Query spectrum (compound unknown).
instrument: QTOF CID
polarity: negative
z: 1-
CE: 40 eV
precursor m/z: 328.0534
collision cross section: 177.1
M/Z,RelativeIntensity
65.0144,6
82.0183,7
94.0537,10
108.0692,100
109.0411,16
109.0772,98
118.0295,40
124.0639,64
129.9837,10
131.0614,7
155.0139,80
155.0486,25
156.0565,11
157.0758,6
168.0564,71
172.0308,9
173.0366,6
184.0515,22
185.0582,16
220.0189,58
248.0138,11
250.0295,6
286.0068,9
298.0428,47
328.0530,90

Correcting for [M-H]-, the parent compound comes out at 328.0534 + 1.0073 = 329.0607 Da.
85 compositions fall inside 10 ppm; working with C13H16ClN3O3S (+1.8 ppm; RDBE 7).
Explained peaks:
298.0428 C12H13ClN3O2S-, loss of formaldehyde (CH2O)
286.0068 C10H9ClN3O3S-, loss of propene (C3H6)
250.0295 C10H8N3O3S-, loss of C3H7Cl
248.0138 C10H6N3O3S-, loss of C3H9Cl
220.0189 C9H6N3O2S-, loss of C4H9ClO
118.0295 C7H4NO-, loss of C6H11ClN2O2S
109.0772 C6H9N2-, loss of C7H6ClNO3S
108.0692 C6H8N2-, loss of C7H7ClNO3S
94.0537 C5H6N2-, loss of C8H9ClNO3S
Match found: C13H16ClN3O3S / CC(C)n1cnc(S(=O)(=O)Nc2cccc(CO)c2Cl)c1
